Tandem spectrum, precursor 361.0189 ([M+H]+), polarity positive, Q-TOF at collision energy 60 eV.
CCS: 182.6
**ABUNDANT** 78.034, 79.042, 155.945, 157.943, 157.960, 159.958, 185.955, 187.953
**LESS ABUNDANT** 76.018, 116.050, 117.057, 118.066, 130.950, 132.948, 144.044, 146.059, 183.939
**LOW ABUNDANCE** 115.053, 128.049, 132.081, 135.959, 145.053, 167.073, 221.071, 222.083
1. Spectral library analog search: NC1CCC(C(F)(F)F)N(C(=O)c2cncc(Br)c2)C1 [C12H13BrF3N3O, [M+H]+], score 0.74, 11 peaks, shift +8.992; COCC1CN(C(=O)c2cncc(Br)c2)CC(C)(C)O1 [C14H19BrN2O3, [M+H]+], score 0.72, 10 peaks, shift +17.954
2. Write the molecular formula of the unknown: C16H13BrN2O3
3. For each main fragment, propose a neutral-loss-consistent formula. 185.955 C6H5BrNO+, 157.960 C5H5BrN+, 155.945 C5H3BrN+, 79.042 C5H5N+, 78.034 C5H4N+
4. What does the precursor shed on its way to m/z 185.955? C10H9NO2
5. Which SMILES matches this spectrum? COC(=O)c1ccc2c(c1)CCN2C(=O)c1cncc(Br)c1
